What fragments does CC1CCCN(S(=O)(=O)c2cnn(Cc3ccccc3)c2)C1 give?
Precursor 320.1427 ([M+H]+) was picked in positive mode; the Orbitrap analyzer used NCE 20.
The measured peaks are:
320.1425:64 [C16H22N3O2S+], 228.0800:5 [C9H14N3O2S+], 221.0378:62 [C10H9N2O2S+], 162.0581:4 [C6H12NO2S+], 99.1039:6 [C6H13N+], 98.0961:48 [C6H12N+], 91.0539:100 [C7H7+], 84.0805:3 [C5H10N+]
